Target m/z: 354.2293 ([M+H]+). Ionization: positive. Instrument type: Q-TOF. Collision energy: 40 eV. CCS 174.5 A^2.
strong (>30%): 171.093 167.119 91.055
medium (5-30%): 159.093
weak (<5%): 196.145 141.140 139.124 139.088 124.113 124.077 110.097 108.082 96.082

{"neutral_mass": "353.2216", "fragments": "171.093 C11H11N2+, 167.119 C9H15N2O+, 159.093 C10H11N2+, 124.113 C8H14N+, 124.077 C7H10NO+, 91.055 C7H7+", "formula": "C20H27N5O", "rdbe": "10", "groups": "tertiary amine; urea; benzene ring; pyrrolidine; pyrazole", "smiles": "CN1CCC2(CCN(C(=O)NCc3cnn(Cc4ccccc4)c3)C2)C1"}
